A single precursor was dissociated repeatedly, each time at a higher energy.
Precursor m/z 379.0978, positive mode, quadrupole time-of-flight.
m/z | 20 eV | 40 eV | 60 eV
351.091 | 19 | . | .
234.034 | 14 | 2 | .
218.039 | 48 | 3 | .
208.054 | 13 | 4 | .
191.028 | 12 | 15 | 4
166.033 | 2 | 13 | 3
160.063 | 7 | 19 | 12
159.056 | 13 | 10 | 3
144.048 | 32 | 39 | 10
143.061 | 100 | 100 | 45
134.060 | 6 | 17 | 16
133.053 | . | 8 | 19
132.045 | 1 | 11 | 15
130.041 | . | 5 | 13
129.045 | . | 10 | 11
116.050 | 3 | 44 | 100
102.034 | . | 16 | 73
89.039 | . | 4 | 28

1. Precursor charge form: [M+H]+
2. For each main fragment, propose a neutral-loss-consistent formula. 218.039 C10H8N3OS+; 208.054 C9H10N3OS+; 191.028 C9H7N2OS+; 129.045 C8H5N2+; 102.034 C7H4N+; 89.039 C7H5+
3. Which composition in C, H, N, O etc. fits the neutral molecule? C18H14N6O2S
4. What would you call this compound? N-[3-(3-methoxyphenyl)-1,2,4-thiadiazol-5-yl]-2-(1H-1,2,3-triazol-1-yl)benzamide
5. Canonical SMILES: c1ccc(C(=O)Nc2nc(-c3cccc(OC)c3)ns2)c(-n2ccnn2)c1
